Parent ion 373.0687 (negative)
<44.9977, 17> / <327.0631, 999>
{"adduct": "[M+HCOO]-", "neutral_mass": "328.0704", "formula": "C17H16N2OS2", "precursor_ion": "C18H17N2O3S2-", "neutral_losses": "CH2O2 (formic acid from the adduct) to 327.0631", "smiles": "Cc1ccc(SCC(=O)Nc2ccc3nc(C)sc3c2)cc1", "instrument": "Orbitrap ID-X", "collision_energy": "NCE 15%"}
